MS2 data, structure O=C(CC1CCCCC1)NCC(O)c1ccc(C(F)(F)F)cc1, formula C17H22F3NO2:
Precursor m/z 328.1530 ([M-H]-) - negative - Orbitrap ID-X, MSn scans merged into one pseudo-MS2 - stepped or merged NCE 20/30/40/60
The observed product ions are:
<41.998, 13> CNO-
<58.030, 15> C2H4NO-
<107.030, 2> C7H4F-
<123.082, 3> C8H11O-
<145.027, 5> C7H4F3-
<155.031, 10> C8H5F2O-
<164.108, 8> C10H14NO-
<174.029, 2>
<175.037, 3> C8H6F3O-
<182.118, 100> C10H16NO2-
<308.146, 3> C17H20F2NO2-
<328.152, 21> C17H21F3NO2-
